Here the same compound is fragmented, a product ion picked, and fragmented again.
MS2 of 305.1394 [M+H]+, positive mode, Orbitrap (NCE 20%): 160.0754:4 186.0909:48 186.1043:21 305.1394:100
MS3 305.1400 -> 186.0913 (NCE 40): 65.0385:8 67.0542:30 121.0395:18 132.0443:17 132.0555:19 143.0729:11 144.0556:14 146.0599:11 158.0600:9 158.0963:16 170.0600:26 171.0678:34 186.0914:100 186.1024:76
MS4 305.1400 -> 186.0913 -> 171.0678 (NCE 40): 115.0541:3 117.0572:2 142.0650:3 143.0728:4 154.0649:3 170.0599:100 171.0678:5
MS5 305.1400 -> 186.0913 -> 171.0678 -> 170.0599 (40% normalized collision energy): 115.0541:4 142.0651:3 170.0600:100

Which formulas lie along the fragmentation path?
C18H17N4O+ -(C6H5N3)-> C12H12NO+ -(CH3)-> C11H9NO+ -(H)-> C11H8NO+
formula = C18H16N4O
name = 6-[3-(1,3-Benzoxazol-2-yl)piperidin-1-yl]pyridine-3-carbonitrile
smiles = n1cc(C#N)ccc1N1CCCC(c2nc3ccccc3o2)C1
